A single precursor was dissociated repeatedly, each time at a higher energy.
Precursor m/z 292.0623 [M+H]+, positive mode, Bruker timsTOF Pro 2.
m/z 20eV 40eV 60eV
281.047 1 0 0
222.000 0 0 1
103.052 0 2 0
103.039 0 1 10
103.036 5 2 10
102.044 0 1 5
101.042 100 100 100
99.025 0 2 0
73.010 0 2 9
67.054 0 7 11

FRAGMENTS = 103.036 C5H5F2+; 101.042 C5H9S+; 67.054 C5H7+
FORMULA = C12H12F3NO2S
SMILES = c1(F)c(C(=O)NC2CCCSC2)cc(F)c(F)c1O
